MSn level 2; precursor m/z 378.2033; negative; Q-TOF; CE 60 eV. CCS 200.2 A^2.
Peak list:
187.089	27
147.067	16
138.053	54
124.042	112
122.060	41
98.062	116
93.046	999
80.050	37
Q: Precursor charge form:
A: [M+HCOO]-
Q: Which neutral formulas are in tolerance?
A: C18H27N3O3 (-0.4 ppm), C12H28N7O2P (+2.7 ppm), C16H32NO4P (-5.4 ppm); 16 CHNOPSFCl formulas within 10 ppm
Q: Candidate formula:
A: C18H27N3O3
Q: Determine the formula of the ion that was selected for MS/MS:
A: C19H28N3O5-
Q: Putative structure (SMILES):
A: CCOC1CC(O)(CNC(=O)C2CN(c3ccccn3)CC2C)C1
